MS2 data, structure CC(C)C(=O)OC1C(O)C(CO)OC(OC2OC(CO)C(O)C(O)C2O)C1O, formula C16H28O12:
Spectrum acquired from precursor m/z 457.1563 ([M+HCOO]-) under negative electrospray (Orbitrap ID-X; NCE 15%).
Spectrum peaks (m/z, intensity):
411.1493; 100 = C16H27O12-
323.0966; 64 = C12H19O10-
87.0449; 22 = C4H7O2-
457.1547; 14
143.0347; 2 = C6H7O4-
44.9979; 2 = CHO2-
161.0451; 2 = C6H9O5-
